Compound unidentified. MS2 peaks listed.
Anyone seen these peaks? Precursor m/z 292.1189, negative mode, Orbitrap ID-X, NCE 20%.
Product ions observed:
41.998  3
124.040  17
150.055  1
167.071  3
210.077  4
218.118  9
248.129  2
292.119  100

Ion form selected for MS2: [M-H]-
Molecule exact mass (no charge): 293.1263
Parent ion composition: C15H18NO5-
Note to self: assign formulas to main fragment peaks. 218.118 C13H16NO2-, 210.077 C10H12NO4-, 167.071 C9H11O3-, 124.040 C6H6NO2-
Looking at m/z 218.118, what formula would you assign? C13H16NO2-
Neutral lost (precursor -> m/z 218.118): C2H2O3
Signature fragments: 41.998 = cyanate
Chemical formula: C15H19NO5
How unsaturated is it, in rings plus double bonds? 7
Structural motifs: carboxylic acid, amide, furan
In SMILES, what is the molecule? Cc1coc(C(=O)NC2CCOC3(C2)CC(C(=O)O)C3)c1
